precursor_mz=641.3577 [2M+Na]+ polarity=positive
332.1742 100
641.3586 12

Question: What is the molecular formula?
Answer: C19H23N3O
Question: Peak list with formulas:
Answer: 332.1742 C19H23N3NaO+
Question: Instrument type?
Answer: Bruker timsTOF Pro 2
Question: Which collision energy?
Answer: 20 eV
Question: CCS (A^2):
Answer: 258.3
